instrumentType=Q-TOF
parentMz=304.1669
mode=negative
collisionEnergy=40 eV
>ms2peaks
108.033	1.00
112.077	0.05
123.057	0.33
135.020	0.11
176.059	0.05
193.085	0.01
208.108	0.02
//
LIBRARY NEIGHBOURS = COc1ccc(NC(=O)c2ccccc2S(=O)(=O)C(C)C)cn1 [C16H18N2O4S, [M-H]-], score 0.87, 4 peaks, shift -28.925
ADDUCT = [M-H]-
FORMULA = C16H23N3O3
SMILES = c1nc(OC)ccc1NC(=O)CC(C)NC(=O)C1CCCC1
